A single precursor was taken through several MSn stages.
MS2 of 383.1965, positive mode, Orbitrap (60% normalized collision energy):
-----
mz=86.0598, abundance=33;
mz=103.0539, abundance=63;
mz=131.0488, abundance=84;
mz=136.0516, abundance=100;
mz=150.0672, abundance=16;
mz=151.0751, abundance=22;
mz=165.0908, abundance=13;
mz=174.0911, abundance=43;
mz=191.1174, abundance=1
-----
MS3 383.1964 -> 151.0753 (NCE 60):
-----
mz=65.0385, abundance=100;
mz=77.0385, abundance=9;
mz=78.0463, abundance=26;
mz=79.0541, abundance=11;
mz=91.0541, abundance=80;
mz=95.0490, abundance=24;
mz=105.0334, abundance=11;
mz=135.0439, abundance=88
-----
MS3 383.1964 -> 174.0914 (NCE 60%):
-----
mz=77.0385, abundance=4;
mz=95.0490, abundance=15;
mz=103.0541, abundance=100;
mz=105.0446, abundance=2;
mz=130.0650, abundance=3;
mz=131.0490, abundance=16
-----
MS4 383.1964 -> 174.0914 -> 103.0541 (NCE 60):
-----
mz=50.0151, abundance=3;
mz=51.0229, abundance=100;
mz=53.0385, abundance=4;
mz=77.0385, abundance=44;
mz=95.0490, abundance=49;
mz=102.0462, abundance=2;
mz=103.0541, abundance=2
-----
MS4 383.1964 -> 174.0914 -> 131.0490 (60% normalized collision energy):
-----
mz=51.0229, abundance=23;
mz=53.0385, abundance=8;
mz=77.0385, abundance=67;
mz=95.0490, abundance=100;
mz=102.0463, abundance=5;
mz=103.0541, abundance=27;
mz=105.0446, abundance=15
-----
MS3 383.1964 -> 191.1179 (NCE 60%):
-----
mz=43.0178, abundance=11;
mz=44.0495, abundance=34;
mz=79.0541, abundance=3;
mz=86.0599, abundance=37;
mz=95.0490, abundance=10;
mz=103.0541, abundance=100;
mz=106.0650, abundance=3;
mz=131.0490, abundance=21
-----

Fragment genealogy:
C22H27N2O4+ -(C13H16N2O2)-> C9H11O2+
C22H27N2O4+ -(C11H15NO3)-> C11H12NO+ -(C3H5NO)-> C8H7+
C22H27N2O4+ -(C11H15NO3)-> C11H12NO+ -(C2H5N)-> C9H7O+
C22H27N2O4+ -(C11H12O3)-> C11H15N2O+
Give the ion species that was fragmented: [M+H]+. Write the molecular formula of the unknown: C22H26N2O4. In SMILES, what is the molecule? COc1cccc(CCC(=O)N2CCNC(=O)CC2c2ccccc2)c1OC.
